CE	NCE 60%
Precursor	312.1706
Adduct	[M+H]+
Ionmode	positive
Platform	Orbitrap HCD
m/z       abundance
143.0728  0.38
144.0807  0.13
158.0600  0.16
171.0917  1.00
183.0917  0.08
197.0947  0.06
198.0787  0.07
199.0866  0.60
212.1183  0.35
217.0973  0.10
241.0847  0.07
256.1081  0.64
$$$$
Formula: C18H21N3O2
Any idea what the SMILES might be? Cn1c(=O)c2c(-c3ccccc3)n(C(C)(C)C)cc2n(C)c1=O
